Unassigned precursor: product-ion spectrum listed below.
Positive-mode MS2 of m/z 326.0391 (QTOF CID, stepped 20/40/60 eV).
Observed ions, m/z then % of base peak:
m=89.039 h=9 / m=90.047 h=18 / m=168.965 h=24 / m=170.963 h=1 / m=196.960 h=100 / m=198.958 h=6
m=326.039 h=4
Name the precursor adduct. [M+H]+
What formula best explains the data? C14H16BrNO3
Which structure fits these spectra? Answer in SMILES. Cc1ccc(C(=O)N(CC(=O)O)CC2CC2)c(Br)c1
